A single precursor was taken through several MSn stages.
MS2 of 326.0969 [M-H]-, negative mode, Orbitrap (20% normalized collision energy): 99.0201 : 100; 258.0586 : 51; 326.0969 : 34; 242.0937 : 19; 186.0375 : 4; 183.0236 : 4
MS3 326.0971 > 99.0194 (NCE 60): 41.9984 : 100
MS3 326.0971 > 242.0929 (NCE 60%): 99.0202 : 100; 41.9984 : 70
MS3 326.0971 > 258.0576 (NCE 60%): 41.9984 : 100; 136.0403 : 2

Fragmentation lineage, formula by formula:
C17H16N3O2S- -(C14H13NS)-> C3H3N2O2-
C17H16N3O2S- -(C4H4S)-> C13H12N3O2-
formula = C17H17N3O2S
smiles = O=C(CNC(=O)c1cccs1)NCCc1c[nH]c2ccccc12
name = N-[2-(1H-indol-3-yl)ethyl]-2-[(thiophen-2-yl)formamido]acetamide
